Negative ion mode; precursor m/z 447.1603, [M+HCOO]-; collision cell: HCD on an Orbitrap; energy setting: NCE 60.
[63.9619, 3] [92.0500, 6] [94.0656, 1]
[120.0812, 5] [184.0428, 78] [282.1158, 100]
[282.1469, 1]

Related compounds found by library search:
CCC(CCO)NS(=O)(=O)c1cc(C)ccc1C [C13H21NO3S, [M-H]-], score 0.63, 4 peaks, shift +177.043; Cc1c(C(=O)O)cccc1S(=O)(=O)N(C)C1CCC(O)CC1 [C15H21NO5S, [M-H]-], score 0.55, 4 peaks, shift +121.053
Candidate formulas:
C21H26N2O4S (+1.9 ppm), C20H28ClFO5 (+2.9 ppm), C13H22F4N6O4 (-4.4 ppm); 67 CHNOPSFCl formulas within 5 ppm
Elemental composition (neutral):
C21H26N2O4S
Hydrogen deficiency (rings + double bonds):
10
Top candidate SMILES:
N(C1CCCC(OC(=O)Nc2ccccc2)C1)S(=O)(=O)c1cc(C)ccc1C
